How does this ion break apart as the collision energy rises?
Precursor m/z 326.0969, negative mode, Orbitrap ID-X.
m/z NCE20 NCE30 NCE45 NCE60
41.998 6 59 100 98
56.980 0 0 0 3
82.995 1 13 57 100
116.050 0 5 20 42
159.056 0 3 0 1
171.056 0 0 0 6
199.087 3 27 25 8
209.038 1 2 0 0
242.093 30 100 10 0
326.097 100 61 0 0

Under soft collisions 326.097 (C17H16N3O2S-) leads; under hard collisions 82.995 (C4H3S-) leads.
adduct	[M-H]-
formula	C17H17N3O2S
smiles	c1csc(C(=O)NCCCNC(=O)c2cc3ccccc3[nH]2)c1
